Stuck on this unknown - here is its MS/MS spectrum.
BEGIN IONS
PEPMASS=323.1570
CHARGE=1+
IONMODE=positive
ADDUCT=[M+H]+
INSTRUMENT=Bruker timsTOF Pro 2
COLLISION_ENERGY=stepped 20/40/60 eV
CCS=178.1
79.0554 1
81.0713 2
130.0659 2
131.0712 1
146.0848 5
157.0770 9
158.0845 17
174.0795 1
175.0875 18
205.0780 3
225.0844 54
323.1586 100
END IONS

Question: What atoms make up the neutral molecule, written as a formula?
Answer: C17H20F2N2O2
Question: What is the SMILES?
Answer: Cc1cc(NC2CCC(O)CC2)c2cc(OC(F)F)ccc2n1
